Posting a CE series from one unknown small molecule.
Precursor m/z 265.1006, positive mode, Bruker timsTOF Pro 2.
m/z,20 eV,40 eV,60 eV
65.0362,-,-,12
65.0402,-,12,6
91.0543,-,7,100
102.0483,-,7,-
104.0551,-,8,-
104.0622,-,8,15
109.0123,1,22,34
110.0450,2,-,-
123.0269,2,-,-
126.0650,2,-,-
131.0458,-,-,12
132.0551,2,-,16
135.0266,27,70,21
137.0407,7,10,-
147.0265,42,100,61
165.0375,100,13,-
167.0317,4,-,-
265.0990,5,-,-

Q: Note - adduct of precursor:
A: [M+H]+
Q: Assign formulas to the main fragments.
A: 165.0375 C9H9OS+, 147.0265 C9H7S+, 137.0407 C8H9S+, 135.0266 C8H7S+, 132.0551 C9H8O+, 109.0123 C6H5S+
Q: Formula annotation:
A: C13H16N2O2S
Q: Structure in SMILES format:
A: CCSc1ccccc1C(=O)N1CCNC(=O)C1
